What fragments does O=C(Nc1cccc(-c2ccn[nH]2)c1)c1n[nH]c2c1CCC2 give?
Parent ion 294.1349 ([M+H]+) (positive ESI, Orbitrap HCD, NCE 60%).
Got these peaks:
strong (>30%): 135.055 [C7H7N2O+] 153.066
medium (5-30%): 95.049
weak (<5%): 53.038 67.041 77.038 [C6H5+] 80.049 105.044 [C6H5N2+] 160.087 [C9H10N3+]
